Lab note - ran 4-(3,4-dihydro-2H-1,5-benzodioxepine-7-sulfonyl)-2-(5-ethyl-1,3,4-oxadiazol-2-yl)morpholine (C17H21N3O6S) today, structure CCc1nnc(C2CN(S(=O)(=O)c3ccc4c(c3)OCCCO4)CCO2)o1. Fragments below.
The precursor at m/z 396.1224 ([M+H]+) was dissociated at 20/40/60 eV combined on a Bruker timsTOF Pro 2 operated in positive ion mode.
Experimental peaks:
- Strong, > 30 %: 396.1232 [C17H22N3O6S+], 149.0605 [C9H9O2+]
- Medium, 5–30 %: 213.0225 [C9H9O4S+], 177.0665, 165.0552, 107.0135 [C6H3O2+]
- Weak, ≤ 5 %: 182.0932 [C8H12N3O2+], 166.0981 [C8H12N3O+], 121.0290 [C7H5O2+], 91.0549 [C7H7+], 77.0393 [C6H5+]
Collision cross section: 189.5
